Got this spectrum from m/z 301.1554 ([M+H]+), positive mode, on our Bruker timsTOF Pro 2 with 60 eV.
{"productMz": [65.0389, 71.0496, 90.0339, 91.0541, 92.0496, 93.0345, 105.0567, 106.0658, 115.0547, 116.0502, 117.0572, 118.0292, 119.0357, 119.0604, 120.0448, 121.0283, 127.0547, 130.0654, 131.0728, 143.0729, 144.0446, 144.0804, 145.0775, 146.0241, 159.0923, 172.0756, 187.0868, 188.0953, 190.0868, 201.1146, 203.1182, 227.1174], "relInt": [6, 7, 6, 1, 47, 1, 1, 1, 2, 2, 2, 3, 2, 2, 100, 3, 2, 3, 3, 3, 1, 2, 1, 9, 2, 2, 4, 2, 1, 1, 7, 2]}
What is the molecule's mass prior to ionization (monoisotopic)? 300.1474
Key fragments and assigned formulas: 203.1182 C12H15N2O+, 187.0868 C11H11N2O+, 146.0241 C8H4NO2+, 120.0448 C7H6NO+, 92.0496 C6H6N+, 90.0339 C6H4N+, 71.0496 C4H7O+, 65.0389 C5H5+
So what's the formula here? C17H20N2O3
Sum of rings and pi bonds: 9
In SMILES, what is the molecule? CC(C)c1cnc(-c2ccc(NC(=O)C3CCCO3)cc2)o1
